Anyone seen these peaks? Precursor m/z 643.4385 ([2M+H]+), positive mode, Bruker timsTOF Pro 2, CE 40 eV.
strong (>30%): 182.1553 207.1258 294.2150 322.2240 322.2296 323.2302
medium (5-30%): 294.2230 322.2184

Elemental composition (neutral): C16H27N5O2
Precursor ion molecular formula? C32H55N10O4+
Give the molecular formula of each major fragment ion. 322.2240 C16H28N5O2+, 207.1258 C10H15N4O+, 182.1553 C11H20NO+
Please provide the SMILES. CC1CN(C(=O)C(C)(C)C)CC(C)N1C(=O)Cc1cnnn1C
